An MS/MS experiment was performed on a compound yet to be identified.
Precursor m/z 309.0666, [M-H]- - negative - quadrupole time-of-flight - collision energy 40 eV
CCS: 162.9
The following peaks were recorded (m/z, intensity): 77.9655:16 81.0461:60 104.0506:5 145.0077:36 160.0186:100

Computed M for [M-H]-: 309.0666 + 1.0073 = 310.0739
Against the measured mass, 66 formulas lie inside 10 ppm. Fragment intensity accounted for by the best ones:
C12H14N4O4S +1.0 ppm, 100%
C9H15FN4O5S -2.7 ppm, 100%
C10H19N2O5PS -4.4 ppm, 100%
Parsimony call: C12H14N4O4S (+1.0 ppm, RDBE 8) beats C9H15FN4O5S, which covers the fragments equally but needs more heteroatom kinds.
Assign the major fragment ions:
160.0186 C4H6N3O2S-, loss of C8H7NO2
145.0077 C4H5N2O2S-, loss of C8H8N2O2
104.0506 C7H6N-, loss of C5H7N3O4S
81.0461 C4H5N2-, loss of C8H8N2O4S
77.9655 NO2S-, loss of C12H13N3O2
Compound: 2-(1-methyl-1H-pyrazole-5-sulfonamido)-3-(pyridin-4-yl)propanoic acid. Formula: C12H14N4O4S. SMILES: Cn1nccc1S(=O)(=O)NC(Cc1ccncc1)C(=O)O.
